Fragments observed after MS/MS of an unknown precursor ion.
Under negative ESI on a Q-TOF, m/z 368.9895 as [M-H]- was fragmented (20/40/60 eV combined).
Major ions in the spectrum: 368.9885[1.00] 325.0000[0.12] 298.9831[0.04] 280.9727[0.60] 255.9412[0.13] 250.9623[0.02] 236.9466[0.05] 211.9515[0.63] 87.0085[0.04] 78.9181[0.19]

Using [M-H]-, the arithmetic 368.9895 + 1.0073 gives 369.9968 Da for M.
The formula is C14H12BrFN2O4 (+0.9 ppm, RDBE 9).
Top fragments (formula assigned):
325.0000 C13H11BrFN2O2-, loss of carbon dioxide (CO2)
280.9727 C11H7BrFN2O-, loss of C3H4O3
236.9466 C9H3BrFN2-, loss of C5H8O4
211.9515 C8H4BrFN-, loss of C6H7NO4
87.0085 C3H3O3-, loss of C11H8BrFN2O
78.9181 Br-, loss of C14H11FN2O4; bromide
Putative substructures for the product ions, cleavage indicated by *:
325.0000 *C1CN(C(=O)c2cc3c(F)cc(Br)cc3[nH]2)CCO1
211.9515 *c1cc2c(F)cc(Br)cc2[nH]1
Pretty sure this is 4-(6-bromo-4-fluoro-1H-indole-2-carbonyl)morpholine-2-carboxylic acid, C14H12BrFN2O4, SMILES O=C(O)C1CN(C(=O)c2cc3c(F)cc(Br)cc3[nH]2)CCO1.
